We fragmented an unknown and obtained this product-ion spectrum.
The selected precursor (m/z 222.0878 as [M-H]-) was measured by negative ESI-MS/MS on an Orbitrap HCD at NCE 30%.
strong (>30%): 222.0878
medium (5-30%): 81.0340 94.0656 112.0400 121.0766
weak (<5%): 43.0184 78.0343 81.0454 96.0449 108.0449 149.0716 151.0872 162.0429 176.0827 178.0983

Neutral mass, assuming [M-H]-: 222.0878 + 1.0073 = 223.0951 Da.
We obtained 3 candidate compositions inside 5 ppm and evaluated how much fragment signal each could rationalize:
C5H14ClN7O +1.1 ppm, 22%
C8H15F2N3S -1.8 ppm, 56%
C10H13N3O3 -2.8 ppm, 100%
Peak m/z 112.0400 is consistent with C5H6NO2-, a subformula of C10H13N3O3 but not of C8H15F2N3S.
C10H13N3O3 is favoured by the fragmentation data (-2.8 ppm; RDBE 6).
Peak-by-peak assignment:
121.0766 C7H9N2-, loss of C3H3NO3
112.0400 C5H6NO2-, loss of C5H6N2O
108.0449 C6H6NO-, loss of C4H6N2O2
81.0340 C5H5O-, loss of C5H7N3O2
Verdict: 1-methyl-2-(1-methyl-1H-pyrazol-4-yl)-5-oxopyrrolidine-3-carboxylic acid, formula C10H13N3O3, SMILES O=C(O)C1CC(=O)N(C)C1c1cnn(C)c1.
